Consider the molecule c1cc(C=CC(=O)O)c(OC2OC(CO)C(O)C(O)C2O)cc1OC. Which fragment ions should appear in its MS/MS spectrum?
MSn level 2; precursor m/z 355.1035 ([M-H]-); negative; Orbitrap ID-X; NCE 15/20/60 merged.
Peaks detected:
+++ 30-100%: 134.0369 [C8H6O2-] 193.0500 [C10H9O4-]
++ 5-30%: 149.0605 [C9H9O2-]
+ 0-5%: 133.0292 [C8H5O2-] 355.1009 [C16H19O9-]
